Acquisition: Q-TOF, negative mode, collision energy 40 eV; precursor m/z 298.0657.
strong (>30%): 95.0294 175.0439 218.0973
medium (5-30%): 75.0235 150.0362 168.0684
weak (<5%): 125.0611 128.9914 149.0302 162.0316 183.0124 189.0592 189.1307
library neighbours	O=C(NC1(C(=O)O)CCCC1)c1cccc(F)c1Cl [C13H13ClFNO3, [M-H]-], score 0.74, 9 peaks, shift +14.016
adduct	[M-H]-
formula	C14H15ClFNO3
smiles	O=C(NC1(C(=O)O)CCCCC1)c1cccc(F)c1Cl
